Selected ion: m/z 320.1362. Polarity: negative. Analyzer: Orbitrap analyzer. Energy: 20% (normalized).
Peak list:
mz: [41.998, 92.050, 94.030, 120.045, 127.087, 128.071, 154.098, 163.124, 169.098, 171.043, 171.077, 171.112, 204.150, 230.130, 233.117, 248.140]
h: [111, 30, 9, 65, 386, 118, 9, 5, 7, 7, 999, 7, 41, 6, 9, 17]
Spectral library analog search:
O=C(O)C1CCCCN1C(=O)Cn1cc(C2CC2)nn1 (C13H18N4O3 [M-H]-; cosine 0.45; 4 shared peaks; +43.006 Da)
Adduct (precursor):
[M-H]-
Elemental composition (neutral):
C14H19N5O4
The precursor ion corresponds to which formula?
C14H18N5O4-
Signature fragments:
41.998 = cyanate
Structural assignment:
C(=O)(NCCCCC(N)C(=O)O)OCc1ccccc1N=[N+]=[N-]
